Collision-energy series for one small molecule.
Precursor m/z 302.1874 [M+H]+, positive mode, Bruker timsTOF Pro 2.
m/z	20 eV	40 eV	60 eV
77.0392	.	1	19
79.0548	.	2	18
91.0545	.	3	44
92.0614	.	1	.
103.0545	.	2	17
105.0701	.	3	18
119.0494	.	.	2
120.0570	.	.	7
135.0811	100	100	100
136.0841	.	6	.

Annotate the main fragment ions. 135.0811 C9H11O+, 105.0701 C8H9+, 103.0545 C8H7+, 91.0545 C7H7+, 79.0548 C6H7+, 77.0392 C6H5+. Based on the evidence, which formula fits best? C17H23N3O2. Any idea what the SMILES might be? COc1ccc(CN2CCC(c3nc(C)no3)CC2)c(C)c1.
